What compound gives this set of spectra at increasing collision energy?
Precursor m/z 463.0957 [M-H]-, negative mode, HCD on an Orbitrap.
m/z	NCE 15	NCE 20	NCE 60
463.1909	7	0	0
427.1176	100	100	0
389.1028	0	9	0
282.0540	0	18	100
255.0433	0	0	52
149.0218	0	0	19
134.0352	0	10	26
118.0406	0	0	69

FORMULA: C22H18Cl2N8
SMILES: Cc1cnc(-c2cnc(NCCNc3ccc(C#N)cn3)nc2-c2ccc(Cl)cc2Cl)[nH]1
